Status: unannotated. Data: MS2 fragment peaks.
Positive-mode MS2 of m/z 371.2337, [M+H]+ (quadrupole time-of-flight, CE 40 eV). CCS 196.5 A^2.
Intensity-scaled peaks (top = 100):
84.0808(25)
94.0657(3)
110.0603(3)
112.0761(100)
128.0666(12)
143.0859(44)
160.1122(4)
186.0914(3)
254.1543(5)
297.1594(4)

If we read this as [M+H]+, the neutral should be 371.2337 - 1.0073 = 370.2264 Da.
43 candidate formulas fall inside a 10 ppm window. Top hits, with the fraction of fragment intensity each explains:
C15H30N8OS +0.3 ppm, 88%
C22H30N2O3 +2.1 ppm, 94%
C16H31N6O2P +4.9 ppm, 93%
C15H27FN8O2 +6.3 ppm, 93%
C17H28F2N6O -7.7 ppm, 88%
Fragment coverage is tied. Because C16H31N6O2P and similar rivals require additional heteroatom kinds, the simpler C22H30N2O3 is chosen (+2.1 ppm; RDBE 9).
Going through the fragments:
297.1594 C18H21N2O2+, loss of C4H10O
254.1543 C17H20NO+, loss of C5H11NO2
186.0914 C12H12NO+, loss of C10H19NO2
160.1122 C11H14N+, loss of C11H17NO3
143.0859 C11H11+, loss of C11H20N2O3
112.0761 C6H10NO+, loss of C16H21NO2
94.0657 C6H8N+, loss of C16H23NO3
84.0808 C5H10N+, loss of C17H21NO3; tetrahydropyridinium (piperidine type)
Record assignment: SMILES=CC(C)COC(=O)N1CCC(C(=O)N2CC3CCC2c2ccccc23)CC1; formula=C22H30N2O3
